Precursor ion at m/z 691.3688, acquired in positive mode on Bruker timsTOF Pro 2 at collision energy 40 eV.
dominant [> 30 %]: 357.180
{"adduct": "[2M+Na]+", "neutral_mass": "334.1893", "formula": "C18H26N2O4"}
